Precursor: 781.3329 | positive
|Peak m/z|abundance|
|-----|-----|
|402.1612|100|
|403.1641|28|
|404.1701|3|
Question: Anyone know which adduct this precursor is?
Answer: [2M+Na]+
Question: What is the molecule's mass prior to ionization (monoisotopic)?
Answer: 379.1707
Question: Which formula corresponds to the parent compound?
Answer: C19H23F2N3O3
Question: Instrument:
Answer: Bruker timsTOF Pro 2
Question: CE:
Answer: 40 eV
Question: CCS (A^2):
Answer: 262.6
